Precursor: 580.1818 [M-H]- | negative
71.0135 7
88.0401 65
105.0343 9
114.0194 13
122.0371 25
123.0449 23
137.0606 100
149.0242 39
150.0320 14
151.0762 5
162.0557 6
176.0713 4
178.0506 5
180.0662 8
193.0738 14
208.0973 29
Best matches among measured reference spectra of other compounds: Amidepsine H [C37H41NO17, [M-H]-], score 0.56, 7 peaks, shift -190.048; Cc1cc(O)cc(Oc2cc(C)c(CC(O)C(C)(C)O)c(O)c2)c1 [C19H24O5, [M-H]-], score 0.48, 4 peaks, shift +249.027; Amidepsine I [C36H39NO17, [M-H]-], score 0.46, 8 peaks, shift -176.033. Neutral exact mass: 581.1897. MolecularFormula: C30H31NO11. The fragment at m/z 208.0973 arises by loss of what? C19H16O8. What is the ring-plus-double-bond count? 16. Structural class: Phenylpropanoids and polyketides > Depsides and depsidones. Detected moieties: carboxylic acid; ester; amide; phenol; methoxy; benzene ring. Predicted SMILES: COc1cc(C)c(C(=O)Oc2cc(C)c(C(=O)Oc3cc(C)c(C(=O)NC(C)C(=O)O)c(O)c3)c(OC)c2)c(OC)c1. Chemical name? Amidepsine E. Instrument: Orbitrap ID-X. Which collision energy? NCE 60.
